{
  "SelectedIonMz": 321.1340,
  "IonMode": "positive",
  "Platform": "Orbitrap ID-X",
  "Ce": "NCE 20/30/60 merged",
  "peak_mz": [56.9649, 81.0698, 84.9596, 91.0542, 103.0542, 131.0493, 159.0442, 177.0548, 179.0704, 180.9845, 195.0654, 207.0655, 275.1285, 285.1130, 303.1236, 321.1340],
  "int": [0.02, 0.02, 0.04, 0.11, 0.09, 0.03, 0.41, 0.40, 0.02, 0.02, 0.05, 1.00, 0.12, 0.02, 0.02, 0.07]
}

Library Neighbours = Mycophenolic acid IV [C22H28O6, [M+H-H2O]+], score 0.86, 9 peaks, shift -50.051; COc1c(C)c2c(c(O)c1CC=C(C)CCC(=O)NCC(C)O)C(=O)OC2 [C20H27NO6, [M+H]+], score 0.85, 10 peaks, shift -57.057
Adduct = [M+H]+
Formula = C17H20O6
Neutral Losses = CH2O2 (formic acid (or H2O + CO)) to 275.1285
Class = Isobenzofuranones
Np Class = Polyketides > Cyclic polyketides
Smiles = COc1c(C)c2c(c(O)c1CC=C(C)CCC(=O)O)C(=O)OC2
Name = mycophenolic acid
Reported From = Penicillium griseofulvum, Penicillium brevicompactum, Penicillium roqueforti, among others
